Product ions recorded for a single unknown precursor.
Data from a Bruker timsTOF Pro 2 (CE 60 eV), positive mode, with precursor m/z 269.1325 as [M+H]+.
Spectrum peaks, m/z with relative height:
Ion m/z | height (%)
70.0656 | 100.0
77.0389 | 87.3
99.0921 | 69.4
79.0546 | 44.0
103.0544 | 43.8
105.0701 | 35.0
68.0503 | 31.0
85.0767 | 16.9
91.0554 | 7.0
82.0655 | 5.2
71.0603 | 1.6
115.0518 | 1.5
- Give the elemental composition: C13H20N2O2S
- Which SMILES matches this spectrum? CCc1ccccc1S(=O)(=O)N(C)C1CCNC1
